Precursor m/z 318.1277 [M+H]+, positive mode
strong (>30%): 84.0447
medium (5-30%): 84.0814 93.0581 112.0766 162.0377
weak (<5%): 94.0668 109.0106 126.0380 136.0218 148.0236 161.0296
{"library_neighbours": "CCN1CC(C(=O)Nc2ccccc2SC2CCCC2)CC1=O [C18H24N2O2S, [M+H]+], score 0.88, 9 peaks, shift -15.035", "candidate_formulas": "C9H19N9S2 (-0.2 ppm), C10H18F3N3O5 (+1.8 ppm), C16H19N3O2S (+2.0 ppm), C13H21Cl2N5 (+9.5 ppm); 48 CHNOPSFCl formulas within 10 ppm", "formula": "C16H19N3O2S", "fragments": "162.0377 C9H8NS+, 112.0766 C6H10NO+, 93.0581 C6H7N+, 84.0814 C5H10N+, 84.0447 C4H6NO+", "smiles": "CCN1CC(C(=O)Nc2ccccc2SCCC#N)CC1=O", "instrument": "Bruker timsTOF Pro 2", "collision_energy": "60 eV", "ccs": "167.8"}
